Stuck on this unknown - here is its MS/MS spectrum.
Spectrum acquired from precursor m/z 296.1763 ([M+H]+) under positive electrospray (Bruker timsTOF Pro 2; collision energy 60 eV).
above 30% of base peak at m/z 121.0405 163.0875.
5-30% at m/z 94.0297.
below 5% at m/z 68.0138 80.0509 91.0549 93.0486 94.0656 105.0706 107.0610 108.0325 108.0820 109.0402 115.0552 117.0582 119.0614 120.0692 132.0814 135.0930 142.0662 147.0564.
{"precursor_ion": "C18H22N3O+", "formula": "C18H21N3O", "rdbe": "10", "groups": "amide, benzene ring, pyrazole", "smiles": "Cc1ccc2c(c1)CCN2C(=O)c1cnn2c1CC(C)CC2", "name": "5-methyl-1-{5-methyl-4H,5H,6H,7H-pyrazolo[1,5-a]pyridine-3-carbonyl}-2,3-dihydro-1H-indole"}
